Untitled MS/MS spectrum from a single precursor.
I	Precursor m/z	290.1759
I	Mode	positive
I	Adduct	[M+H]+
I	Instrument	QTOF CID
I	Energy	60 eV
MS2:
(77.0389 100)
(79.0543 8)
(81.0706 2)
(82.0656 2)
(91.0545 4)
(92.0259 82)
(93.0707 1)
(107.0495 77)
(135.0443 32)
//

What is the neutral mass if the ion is [M+H]+? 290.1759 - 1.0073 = 289.1686 Da.
The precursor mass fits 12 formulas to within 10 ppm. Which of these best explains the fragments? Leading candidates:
C10H23N7OS +0.5 ppm, 100%
C17H23NO3 +2.9 ppm, 100%
C15H20FN5 -5.7 ppm, 89%
Result: C17H23NO3 (+2.9 ppm, RDBE 7). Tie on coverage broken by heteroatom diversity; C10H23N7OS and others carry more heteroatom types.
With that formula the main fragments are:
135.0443 C8H7O2+, loss of C9H17NO; methylenedioxybenzyl or methoxybenzoyl
107.0495 C7H7O+, loss of C10H17NO2
92.0259 C6H4O+, loss of C11H20NO2
91.0545 C7H7+, loss of C10H17NO3
79.0543 C6H7+, loss of C11H17NO3
77.0389 C6H5+, loss of C11H19NO3; phenyl
Product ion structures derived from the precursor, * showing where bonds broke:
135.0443 *C(=O)c1cccc(OC)c1
107.0495 *c1cccc(OC)c1
92.0259 *Oc1cccc(*)c1
79.0543 *c1cccc(*)c1
Compound: COc1cccc(C(=O)N2CCC(C3CCOC3)CC2)c1; Formula: C17H23NO3
